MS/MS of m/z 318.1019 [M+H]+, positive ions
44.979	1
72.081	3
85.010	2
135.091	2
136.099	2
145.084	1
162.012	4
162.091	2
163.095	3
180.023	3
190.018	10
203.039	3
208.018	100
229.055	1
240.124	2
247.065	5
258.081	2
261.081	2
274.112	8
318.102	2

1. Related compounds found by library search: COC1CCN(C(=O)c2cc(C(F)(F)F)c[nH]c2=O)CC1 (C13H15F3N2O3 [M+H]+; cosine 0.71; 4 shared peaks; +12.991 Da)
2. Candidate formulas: C14H15N5O2S (-0.1 ppm), C12H9F2N9 (-0.9 ppm), C13H17ClFN3O3 (+1.2 ppm), C12H17FN3O4P (+1.7 ppm), C8H18Cl2FN7O (+3.9 ppm); 28 CHNOPSFCl formulas within 5 ppm
3. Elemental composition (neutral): C14H15N5O2S
4. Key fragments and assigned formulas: 274.112 C13H16N5S+; 247.065 C11H11N4OS+; 208.018 C8H6N3O2S+; 162.012 C7H4N3S+; 72.081 C4H10N+
5. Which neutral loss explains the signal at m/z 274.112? CO2
6. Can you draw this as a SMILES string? CC1CN(C(=O)c2csc(-c3ncccn3)n2)CC(=O)N1C
7. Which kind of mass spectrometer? Orbitrap ID-X
8. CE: 45% (normalized)
